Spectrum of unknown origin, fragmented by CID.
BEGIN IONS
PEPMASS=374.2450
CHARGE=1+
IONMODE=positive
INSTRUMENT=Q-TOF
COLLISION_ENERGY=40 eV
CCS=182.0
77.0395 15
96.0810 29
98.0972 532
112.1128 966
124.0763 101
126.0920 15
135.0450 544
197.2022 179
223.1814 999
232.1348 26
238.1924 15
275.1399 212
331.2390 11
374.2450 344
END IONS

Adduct [M+H]+ -> M = 374.2450 - 1.0073 = 373.2377 Da
My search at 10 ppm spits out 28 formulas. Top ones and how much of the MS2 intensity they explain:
C14H31N9OS +1.3 ppm, 100%
C21H31N3O3 +3.2 ppm, 100%
C16H32ClN7O +5.5 ppm, 100%
C15H32N7O2P +5.9 ppm, 99%
Fragment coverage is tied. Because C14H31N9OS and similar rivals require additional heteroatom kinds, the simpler C21H31N3O3 is chosen (+3.2 ppm; RDBE 8).
Going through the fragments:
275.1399 C15H19N2O3+, loss of C6H13N
223.1814 C13H23N2O+, loss of C8H9NO2
197.2022 C12H25N2+, loss of C9H7NO3
135.0450 C8H7O2+, loss of C13H25N3O
124.0763 C7H10NO+, loss of C14H22N2O2
112.1128 C7H14N+, loss of C14H18N2O3
98.0972 C6H12N+, loss of C15H20N2O3
What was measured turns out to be c12cccc(CNC(=O)N3CCCC(CN4CCCCCC4)C3)c1OCO2, i.e. C21H31N3O3.
